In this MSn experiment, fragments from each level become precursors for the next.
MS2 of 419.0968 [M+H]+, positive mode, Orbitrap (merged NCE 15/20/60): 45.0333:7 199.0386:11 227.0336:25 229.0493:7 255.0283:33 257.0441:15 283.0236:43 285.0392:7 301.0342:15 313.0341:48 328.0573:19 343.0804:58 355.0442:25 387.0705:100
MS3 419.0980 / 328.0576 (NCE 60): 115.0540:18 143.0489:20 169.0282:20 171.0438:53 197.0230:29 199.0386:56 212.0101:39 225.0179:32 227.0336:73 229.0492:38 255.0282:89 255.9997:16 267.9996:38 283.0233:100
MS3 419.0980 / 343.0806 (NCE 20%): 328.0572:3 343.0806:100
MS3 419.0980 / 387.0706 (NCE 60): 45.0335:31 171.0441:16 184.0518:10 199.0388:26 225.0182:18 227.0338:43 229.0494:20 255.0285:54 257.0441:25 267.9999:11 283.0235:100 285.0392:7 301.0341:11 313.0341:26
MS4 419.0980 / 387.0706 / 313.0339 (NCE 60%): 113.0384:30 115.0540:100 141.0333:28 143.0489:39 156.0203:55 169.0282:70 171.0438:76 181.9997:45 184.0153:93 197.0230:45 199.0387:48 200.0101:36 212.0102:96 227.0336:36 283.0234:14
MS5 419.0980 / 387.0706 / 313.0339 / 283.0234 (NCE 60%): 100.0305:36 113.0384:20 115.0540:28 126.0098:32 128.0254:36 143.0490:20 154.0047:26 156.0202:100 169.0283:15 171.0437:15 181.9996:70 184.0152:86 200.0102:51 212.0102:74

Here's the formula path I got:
C20H19O10+, minus C3H7O3 gives C17H12O7+
C20H19O10+, minus C2H4O3 gives C18H15O7+
C20H19O10+, minus CH4O gives C19H15O9+, minus C3H6O2 gives C16H9O7+, minus CH2O gives C15H7O6+
{"formula": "C20H18O10", "class": "Hydrolyzable tannins", "smiles": "COC(=O)c1cc(OC)c2c(c1-c1c(C(=O)OC)cc(OC)c3c1OCO3)OCO2", "name": "Bifendate"}
